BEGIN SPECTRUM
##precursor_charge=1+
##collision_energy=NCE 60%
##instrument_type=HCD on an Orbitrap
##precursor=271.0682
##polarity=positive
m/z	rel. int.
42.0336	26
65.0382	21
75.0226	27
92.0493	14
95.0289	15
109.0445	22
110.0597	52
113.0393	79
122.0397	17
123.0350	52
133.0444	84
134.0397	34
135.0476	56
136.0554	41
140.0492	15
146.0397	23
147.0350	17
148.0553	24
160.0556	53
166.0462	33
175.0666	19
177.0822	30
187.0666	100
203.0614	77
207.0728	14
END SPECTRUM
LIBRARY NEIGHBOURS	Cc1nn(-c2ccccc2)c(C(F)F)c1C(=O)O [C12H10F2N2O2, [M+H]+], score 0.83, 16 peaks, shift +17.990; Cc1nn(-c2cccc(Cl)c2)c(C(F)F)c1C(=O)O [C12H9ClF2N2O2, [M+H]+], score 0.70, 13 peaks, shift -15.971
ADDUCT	[M+H]+
CANDIDATE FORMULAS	C11H20Cl2OS (-1.0 ppm), C10H6N8O2 (-1.7 ppm), C15H8F2N2O (+1.7 ppm), C12H9F3N2O2 (-2.5 ppm); 16 CHNOPSFCl formulas within 5 ppm
FORMULA	C12H9F3N2O2
PRECURSOR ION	C12H10F3N2O2+
FRAGMENTS	203.0614 C11H8FN2O+, 187.0666 C11H8FN2+, 160.0556 C10H7FN+
DIAGNOSTIC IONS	109.0445 = fluorobenzyl
SMILES	Cc1nn(-c2cccc(F)c2)c(C(F)F)c1C(=O)O
